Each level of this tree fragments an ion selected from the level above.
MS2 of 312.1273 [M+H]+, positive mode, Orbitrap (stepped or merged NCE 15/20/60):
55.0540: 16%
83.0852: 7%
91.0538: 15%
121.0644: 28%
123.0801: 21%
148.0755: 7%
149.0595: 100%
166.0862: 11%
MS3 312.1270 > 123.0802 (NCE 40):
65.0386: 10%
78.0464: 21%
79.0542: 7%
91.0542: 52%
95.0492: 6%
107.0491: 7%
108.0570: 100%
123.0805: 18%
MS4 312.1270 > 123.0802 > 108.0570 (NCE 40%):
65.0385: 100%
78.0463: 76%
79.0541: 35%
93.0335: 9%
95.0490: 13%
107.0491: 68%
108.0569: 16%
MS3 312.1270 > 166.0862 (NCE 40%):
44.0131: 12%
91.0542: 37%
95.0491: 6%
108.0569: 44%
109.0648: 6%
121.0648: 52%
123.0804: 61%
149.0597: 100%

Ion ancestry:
C15H22NO4S+ -(C7H11NO3S)-> C8H11O+ -(CH3)-> C7H8O+
C15H22NO4S+ -(C6H10O2S)-> C9H12NO2+
1. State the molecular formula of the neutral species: C15H21NO4S
2. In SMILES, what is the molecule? COc1ccc(C(=O)NS(=O)(=O)C2CCCCC2)c(C)c1
